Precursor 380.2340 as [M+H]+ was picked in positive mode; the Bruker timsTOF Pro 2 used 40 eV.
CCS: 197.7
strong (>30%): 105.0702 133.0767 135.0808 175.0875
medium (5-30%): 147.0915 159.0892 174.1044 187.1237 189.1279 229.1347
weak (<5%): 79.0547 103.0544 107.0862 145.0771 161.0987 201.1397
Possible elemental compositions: C20H30FN3O3 (-1.0 ppm), C15H31ClFN7O (+1.2 ppm), C23H29N3O2 (+2.0 ppm); 36 CHNOPSFCl formulas within 10 ppm
Write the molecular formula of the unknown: C23H29N3O2
Degrees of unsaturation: 11
What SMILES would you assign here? COc1cccc(CNC(=O)C2C3CCC2(c2ccnn2C2CCC2)C3)c1C
